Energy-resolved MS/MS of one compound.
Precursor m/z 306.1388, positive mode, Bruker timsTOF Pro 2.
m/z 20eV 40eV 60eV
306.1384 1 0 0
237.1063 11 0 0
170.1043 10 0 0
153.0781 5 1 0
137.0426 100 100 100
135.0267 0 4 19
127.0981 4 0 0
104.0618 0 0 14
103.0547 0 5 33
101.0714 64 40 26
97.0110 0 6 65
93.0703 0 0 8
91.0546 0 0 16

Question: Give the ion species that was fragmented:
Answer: [M+H]+
Question: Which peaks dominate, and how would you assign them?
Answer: 237.1063 C12H17N2OS+, 170.1043 C6H12N5O+, 137.0426 C8H9S+, 135.0267 C8H7S+, 101.0714 C4H9N2O+, 97.0110 C5H5S+
Question: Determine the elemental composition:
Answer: C14H19N5OS
Question: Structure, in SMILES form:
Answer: CC(Cn1cncn1)NC(=O)NC1CCCc2sccc21
